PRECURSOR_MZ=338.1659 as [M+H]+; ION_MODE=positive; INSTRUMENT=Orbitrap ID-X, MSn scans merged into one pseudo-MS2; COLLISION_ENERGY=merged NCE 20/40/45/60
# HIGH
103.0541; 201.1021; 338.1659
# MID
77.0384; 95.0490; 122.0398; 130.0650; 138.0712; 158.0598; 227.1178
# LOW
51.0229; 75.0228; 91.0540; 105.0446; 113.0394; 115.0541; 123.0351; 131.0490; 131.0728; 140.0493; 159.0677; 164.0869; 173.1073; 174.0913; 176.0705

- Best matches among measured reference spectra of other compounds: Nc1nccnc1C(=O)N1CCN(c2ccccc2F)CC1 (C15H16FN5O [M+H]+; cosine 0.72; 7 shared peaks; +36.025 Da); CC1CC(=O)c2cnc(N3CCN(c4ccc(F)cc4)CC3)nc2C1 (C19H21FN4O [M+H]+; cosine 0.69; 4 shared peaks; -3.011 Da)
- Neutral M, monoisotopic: 337.1590
- Formula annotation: C20H20FN3O
- Formula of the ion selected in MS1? C20H21FN3O+
- rdbe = 12
- Enter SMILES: Cc1cc(N2CCN(c3ccc(F)cc3)CC2)nc2cc(O)ccc12
